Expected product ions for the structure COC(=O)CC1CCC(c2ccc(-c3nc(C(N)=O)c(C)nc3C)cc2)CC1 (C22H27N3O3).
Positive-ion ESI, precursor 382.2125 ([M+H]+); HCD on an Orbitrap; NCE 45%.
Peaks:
       m/z     Height      label
================================
   79.0538         19      C6H7+
   81.0694         94      C6H9+
   95.0851        100     C7H11+
  105.0695          6      C8H9+
  113.0956          7    C7H13O+
  123.0799         23    C8H11O+
  129.0695         11     C10H9+
  183.0913         72  C12H11N2+
  193.1009          8
  195.0913         21  C13H11N2+
  195.1164         15
  209.1315         10
  237.1271         47
  259.1229         16  C18H15N2+
  261.1379          9  C18H17N2+
  269.1541         13
  287.1533          8  C20H19N2+
  296.1632          8
  337.1910         27 C21H25N2O2+
  382.2125         69 C22H28N3O3+
